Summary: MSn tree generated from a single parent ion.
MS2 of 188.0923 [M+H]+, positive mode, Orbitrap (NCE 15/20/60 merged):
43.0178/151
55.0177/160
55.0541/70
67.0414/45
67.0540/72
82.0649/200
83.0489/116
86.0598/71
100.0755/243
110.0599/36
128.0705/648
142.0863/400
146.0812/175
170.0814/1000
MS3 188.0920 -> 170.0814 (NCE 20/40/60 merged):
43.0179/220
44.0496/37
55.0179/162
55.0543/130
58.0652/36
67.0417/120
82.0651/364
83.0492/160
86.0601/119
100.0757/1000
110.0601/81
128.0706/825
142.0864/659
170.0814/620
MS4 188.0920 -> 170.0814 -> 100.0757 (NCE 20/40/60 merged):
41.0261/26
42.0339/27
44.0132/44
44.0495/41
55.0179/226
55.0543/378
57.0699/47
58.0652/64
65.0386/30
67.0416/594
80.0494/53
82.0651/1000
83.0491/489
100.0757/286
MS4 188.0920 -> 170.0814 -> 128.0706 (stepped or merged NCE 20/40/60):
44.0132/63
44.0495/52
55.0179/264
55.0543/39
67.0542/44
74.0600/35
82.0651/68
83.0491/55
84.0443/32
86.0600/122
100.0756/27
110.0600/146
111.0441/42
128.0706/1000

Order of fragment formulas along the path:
C8H14NO4+ -(H2O)-> C8H12NO3+ -(C3H2O2)-> C5H10NO+
C8H14NO4+ -(H2O)-> C8H12NO3+ -(C2H2O)-> C6H10NO2+
FORMULA	C8H13NO4
CLASS	Medium-chain keto acids and derivatives
SMILES	CC(=O)NC(C)C(=O)CCC(=O)O
NAME	Alaremycin 2
